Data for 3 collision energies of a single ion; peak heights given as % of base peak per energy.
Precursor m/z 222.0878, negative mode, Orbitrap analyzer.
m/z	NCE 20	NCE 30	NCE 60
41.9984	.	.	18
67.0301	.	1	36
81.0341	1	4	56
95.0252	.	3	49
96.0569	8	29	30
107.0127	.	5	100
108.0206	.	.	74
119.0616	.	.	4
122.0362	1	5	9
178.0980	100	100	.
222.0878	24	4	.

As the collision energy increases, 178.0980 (C9H12N3O-) gives way to 107.0127 (C4HN3O-) as the dominant ion.
{"adduct": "[M-H]-", "fragments": "178.0980 C9H12N3O-; 108.0206 C4H2N3O-; 107.0127 C4HN3O-; 96.0569 C4H6N3-; 81.0341 C5H5O-; 67.0301 C3H3N2-; 41.9984 CNO-", "formula": "C10H13N3O3", "smiles": "n1(C)cc(N2CC(C(=O)O)CCC2=O)cn1", "name": "1-(1-methyl-1H-pyrazol-4-yl)-6-oxopiperidine-3-carboxylic acid"}
